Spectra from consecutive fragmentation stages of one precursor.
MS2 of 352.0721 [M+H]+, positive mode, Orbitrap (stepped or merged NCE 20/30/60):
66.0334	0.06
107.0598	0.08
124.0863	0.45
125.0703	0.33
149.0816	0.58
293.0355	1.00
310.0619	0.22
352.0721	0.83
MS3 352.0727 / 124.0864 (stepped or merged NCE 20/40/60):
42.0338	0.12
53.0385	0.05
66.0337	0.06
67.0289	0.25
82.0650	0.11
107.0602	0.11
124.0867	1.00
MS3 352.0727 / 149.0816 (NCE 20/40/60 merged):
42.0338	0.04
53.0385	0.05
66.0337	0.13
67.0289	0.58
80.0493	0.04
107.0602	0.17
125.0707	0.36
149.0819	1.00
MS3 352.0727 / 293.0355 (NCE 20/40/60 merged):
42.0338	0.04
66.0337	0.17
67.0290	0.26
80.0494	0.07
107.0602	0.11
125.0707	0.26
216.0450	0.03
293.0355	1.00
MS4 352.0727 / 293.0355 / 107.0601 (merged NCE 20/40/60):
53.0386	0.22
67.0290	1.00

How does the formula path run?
C15H16Cl2N5O+, minus C9H6Cl2N2O gives C6H10N3+
C15H16Cl2N5O+, minus C8H7Cl2NO gives C7H9N4+
C15H16Cl2N5O+, minus C2H5NO gives C13H11Cl2N4+, minus C7H4Cl2N2 gives C6H7N2+
formula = C15H15Cl2N5O
smiles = CC(=O)N=C(Nc1nc(C)cc(C)n1)Nc1ccc(Cl)cc1Cl
